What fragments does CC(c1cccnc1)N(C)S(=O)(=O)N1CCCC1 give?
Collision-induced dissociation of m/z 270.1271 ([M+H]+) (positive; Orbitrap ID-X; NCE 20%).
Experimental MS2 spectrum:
```
mass=270.127, height=100.0 <C12H20N3O2S+>
mass=135.091, height=9.7 <C8H11N2+>
mass=108.080, height=22.5 <C7H10N+>
mass=106.065, height=5.1 <C7H8N+>
```
